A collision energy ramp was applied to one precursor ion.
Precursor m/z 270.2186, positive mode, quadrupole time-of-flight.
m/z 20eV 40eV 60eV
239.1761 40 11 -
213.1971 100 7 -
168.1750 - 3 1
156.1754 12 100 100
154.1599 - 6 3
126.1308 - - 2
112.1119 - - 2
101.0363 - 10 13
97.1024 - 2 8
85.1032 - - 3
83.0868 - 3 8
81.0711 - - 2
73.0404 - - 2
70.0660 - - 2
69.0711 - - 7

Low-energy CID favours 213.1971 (C12H25N2O+), whereas high-energy CID favours 156.1754 (C10H22N+).
Precursor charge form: [M+H]+. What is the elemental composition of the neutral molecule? C14H27N3O2. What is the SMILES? CCC1(CC)CCCN(C(=O)CNC(=O)NC)CC1.
